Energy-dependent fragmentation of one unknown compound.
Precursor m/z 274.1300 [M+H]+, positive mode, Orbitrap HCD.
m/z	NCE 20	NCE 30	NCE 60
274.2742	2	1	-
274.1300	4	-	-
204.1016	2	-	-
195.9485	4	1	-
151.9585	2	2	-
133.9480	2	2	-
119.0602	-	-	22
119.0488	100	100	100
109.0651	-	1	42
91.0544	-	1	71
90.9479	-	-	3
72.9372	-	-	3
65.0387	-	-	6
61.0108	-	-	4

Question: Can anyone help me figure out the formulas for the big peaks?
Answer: 119.0488 C8H7O+; 91.0544 C7H7+
Question: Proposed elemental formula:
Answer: C13H15N5O2
Question: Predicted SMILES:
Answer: Cc1ccc(C(=O)N2CCOC(c3nn[nH]n3)C2)cc1
